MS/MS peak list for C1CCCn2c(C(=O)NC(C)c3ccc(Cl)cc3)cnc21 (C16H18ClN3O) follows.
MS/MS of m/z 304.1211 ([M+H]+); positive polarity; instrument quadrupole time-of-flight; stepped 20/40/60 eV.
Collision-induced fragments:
w, ≤ 5 %:
103.0545 [C8H7+]; 121.0763 [C7H9N2+]; 124.0509 [C5H6N3O+]; 139.0310 [C8H8Cl+]
m, 5–30 %:
81.0449 [C4H5N2+]; 82.0525 [C4H6N2+]; 94.0654; 107.0243 [C5H3N2O+]
s, > 30 %:
123.0920 [C7H11N2+]; 149.0714 [C8H9N2O+]; 166.0980 [C8H12N3O+]; 304.1222 [C16H19ClN3O+]
